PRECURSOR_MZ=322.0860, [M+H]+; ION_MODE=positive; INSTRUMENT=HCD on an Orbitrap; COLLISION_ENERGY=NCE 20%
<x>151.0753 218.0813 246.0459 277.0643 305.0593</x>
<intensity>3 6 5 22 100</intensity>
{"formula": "C14H15N3O4S", "class": "Diazines / Pyrimidines and pyrimidine derivatives", "smiles": "COc1ccc(OC)c(-c2cc(=O)[nH]c(=S)n2CC(N)=O)c1"}
